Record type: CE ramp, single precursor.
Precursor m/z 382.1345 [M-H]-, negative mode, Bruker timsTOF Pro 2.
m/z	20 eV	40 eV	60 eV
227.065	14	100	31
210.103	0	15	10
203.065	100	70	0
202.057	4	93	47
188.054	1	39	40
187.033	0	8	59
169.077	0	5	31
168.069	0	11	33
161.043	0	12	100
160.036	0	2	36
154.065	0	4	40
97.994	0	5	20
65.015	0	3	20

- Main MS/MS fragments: 203.065 C11H11N2S-; 202.057 C11H10N2S-; 188.054 C11H10NS-; 187.033 C10H7N2S-; 97.994 C3H2N2S-; 65.015 C3HN2-
- Deduce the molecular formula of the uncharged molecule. C19H21N5O2S
- Propose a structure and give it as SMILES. Cc1ccc(-c2csc(NC(=O)c3cn(CC4(C)COC4)nn3)n2)c(C)c1
